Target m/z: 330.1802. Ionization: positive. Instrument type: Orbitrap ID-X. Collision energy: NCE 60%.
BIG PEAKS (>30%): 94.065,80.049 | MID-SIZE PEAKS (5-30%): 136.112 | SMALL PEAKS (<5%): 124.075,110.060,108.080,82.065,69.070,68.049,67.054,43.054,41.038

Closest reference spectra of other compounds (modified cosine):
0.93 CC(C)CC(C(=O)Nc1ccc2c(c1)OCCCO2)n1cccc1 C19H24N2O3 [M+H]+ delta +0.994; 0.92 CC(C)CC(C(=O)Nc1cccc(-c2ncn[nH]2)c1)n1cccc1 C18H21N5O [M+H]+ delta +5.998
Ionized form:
[M+H]+
Elemental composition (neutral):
C18H23N3O3
What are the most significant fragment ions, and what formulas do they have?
136.112 C9H14N+; 124.075 C7H10NO+; 94.065 C6H8N+; 80.049 C5H6N+; 69.070 C5H9+
Structure, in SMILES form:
c1ccn(C(CC(C)C)C(=O)Nc2cc(C(N)=O)ccc2OC)c1
